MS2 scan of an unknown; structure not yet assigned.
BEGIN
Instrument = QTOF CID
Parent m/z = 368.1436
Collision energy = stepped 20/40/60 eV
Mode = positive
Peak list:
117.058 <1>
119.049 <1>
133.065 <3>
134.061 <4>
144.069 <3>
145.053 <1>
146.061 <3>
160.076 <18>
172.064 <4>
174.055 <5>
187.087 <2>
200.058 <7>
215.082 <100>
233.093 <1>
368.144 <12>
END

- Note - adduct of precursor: [M+H]+
- Which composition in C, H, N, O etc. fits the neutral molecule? C20H21N3O2S
- Structure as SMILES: COc1cccc(-c2nc(C(=O)N(C)c3cccc(SC)c3)c(C)[nH]2)c1
